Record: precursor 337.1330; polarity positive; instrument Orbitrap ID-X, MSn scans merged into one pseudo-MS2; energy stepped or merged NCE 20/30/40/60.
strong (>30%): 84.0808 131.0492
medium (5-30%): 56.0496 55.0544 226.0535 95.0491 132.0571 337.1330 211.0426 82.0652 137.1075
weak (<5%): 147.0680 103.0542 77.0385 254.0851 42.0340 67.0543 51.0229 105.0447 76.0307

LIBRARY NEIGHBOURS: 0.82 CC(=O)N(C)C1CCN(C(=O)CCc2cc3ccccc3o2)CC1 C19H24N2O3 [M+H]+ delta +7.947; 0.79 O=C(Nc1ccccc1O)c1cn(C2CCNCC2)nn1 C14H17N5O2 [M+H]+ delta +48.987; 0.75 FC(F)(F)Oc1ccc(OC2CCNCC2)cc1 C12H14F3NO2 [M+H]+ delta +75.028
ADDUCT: [M+H]+
NEUTRAL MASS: 336.1256
FORMULA: C15H20N4O3S
DIAGNOSTIC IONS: 84.0808 = tetrahydropyridinium (piperidine type), 77.0385 = phenyl
GROUPS: sulfone; secondary amine; benzene ring; piperidine
SMILES: C1CC(n2cc(COc3cccc(S(C)(=O)=O)c3)nn2)CCN1
